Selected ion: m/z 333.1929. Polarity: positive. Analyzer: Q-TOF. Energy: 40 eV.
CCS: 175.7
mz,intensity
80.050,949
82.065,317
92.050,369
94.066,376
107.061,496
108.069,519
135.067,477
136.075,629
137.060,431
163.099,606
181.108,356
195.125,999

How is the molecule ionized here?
[M+H]+
Predicted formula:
C17H24N4O3
Assigned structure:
CCOc1ccccc1OCCN1CC(OC)C(c2c[nH]nn2)C1
